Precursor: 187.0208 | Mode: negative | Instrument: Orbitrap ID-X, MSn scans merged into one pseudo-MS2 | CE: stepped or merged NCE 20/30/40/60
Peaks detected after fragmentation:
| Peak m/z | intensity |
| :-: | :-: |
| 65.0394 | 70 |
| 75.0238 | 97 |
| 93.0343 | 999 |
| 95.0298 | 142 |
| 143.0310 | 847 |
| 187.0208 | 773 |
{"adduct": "[M-H]-", "neutral_losses": "CO2 (carbon dioxide) to 143.0310", "formula": "C8H6F2O3", "rdbe": "5", "name": "3-(Difluoromethoxy)benzoic acid", "smiles": "O=C(O)c1cccc(OC(F)F)c1"}
